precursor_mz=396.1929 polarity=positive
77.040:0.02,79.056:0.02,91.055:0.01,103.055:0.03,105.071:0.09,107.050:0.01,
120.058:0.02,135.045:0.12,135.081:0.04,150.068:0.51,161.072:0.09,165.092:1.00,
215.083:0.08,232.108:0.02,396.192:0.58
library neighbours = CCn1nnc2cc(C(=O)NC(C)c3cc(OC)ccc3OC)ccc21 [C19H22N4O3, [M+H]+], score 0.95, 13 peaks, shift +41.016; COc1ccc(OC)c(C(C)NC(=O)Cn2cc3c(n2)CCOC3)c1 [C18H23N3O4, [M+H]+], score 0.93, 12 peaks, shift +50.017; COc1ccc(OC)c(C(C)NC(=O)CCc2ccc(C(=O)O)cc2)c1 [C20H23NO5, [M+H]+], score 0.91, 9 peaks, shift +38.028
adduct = [M+H]+
candidate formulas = C22H25N3O4 (+2.8 ppm), C15H27F6N3S (+6.7 ppm), C22H28ClF2NO (+7.3 ppm), C15H30FN5O2S2 (+7.9 ppm); 81 CHNOPSFCl formulas within 10 ppm
formula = C22H25N3O4
fragments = 215.083 C12H11N2O2+, 165.092 C10H13O2+, 161.072 C9H9N2O+, 135.081 C9H11O+, 135.045 C8H7O2+, 105.071 C8H9+, 103.055 C8H7+
smiles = COc1ccc(OC)c(C(C)NC(=O)CCn2cnc3c(C)cccc3c2=O)c1
instrument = Bruker timsTOF Pro 2
collision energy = 20/40/60 eV combined
ccs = 185.5
